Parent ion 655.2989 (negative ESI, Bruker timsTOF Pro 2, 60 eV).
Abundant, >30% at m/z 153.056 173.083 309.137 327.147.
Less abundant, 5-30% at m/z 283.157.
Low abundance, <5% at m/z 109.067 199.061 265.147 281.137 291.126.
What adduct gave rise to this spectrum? [2M-H]-. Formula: C17H20N4O3. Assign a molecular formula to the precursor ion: C34H39N8O6-. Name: (1r,4r)-4-{[3-(5-methyl-1H-1,2,4-triazol-3-yl)phenyl]carbamoyl}cyclohexane-1-carboxylic acid. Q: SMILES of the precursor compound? Cc1nc(-c2cccc(NC(=O)C3CCC(C(=O)O)CC3)c2)n[nH]1.
